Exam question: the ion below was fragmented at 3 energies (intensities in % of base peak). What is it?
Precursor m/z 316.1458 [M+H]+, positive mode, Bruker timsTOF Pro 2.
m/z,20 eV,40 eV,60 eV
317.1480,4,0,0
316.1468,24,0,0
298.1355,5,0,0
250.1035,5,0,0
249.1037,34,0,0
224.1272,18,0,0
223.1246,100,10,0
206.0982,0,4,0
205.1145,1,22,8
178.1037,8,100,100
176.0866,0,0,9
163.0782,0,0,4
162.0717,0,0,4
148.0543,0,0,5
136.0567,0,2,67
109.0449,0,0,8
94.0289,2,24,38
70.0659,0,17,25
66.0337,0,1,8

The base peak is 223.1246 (C12H16FN2O+) when the collision energy is low and 178.1037 (C11H13FN+) when it is high.
- Can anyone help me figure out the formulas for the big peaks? 249.1037 C13H14FN2O2+, 223.1246 C12H16FN2O+, 205.1145 C12H14FN2+, 178.1037 C11H13FN+, 136.0567 C8H7FN+, 94.0289 C5H4NO+, 70.0659 C4H8N+
- Give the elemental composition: C17H18FN3O2
- SMILES: Cc1ccc(F)c(N2CCCC(NC(=O)c3ccc[nH]3)C2=O)c1
